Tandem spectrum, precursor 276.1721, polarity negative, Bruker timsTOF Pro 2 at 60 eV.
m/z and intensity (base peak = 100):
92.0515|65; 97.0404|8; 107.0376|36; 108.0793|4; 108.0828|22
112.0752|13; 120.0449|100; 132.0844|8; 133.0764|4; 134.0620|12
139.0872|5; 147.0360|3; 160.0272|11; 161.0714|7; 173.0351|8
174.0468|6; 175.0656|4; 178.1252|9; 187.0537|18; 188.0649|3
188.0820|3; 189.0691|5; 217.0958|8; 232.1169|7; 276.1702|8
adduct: [M-H]-
formula: C15H23N3O2
groups: amide; lactam; piperazine
smiles: CCCc1[nH]ccc1C(=O)N1CCNC(=O)C1C(C)C
